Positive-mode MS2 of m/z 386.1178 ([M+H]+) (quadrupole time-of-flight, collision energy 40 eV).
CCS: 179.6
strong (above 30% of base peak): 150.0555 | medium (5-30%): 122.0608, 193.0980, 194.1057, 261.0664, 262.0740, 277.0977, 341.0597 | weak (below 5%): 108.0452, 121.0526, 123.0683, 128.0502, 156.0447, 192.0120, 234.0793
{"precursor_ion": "C19H20N3O4S+", "fragments": "194.1057 C10H14N2O2+, 193.0980 C10H13N2O2+, 150.0555 C8H8NO2+", "formula": "C19H19N3O4S", "rdbe": "12", "smiles": "COc1ccc(C(=O)N(C)C)cc1NS(=O)(=O)c1cccc2cccnc12"}
